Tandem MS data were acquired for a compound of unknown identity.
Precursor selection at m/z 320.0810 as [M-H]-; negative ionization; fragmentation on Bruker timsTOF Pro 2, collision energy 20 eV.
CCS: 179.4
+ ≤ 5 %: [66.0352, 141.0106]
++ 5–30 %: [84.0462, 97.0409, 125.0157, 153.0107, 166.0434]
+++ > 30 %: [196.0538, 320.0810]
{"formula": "C15H16ClN3O3", "smiles": "Cc1cc(NC(=O)N2CCOC(c3ccccc3Cl)C2)no1"}
